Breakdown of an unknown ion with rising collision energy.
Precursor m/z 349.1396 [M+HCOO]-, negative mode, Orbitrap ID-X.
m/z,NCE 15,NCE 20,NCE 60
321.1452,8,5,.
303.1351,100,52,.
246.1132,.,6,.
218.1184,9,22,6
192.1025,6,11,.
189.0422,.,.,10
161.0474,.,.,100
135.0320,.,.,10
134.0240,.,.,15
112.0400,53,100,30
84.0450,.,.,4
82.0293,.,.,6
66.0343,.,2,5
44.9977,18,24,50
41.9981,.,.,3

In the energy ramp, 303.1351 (C16H19N2O4-) starts as the base peak and 161.0474 (C9H7NO2-) ends as it.
FRAGMENTS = 303.1351 C16H19N2O4-, 218.1184 C13H16NO2-, 192.1025 C11H14NO2-, 161.0474 C9H7NO2-, 134.0240 C7H4NO2-, 112.0400 C5H6NO2-, 44.9977 CHO2-
FORMULA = C16H20N2O4
SMILES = C1(=O)OC2CC1N(C(=O)Nc1ccc(OCCCC)cc1)C2
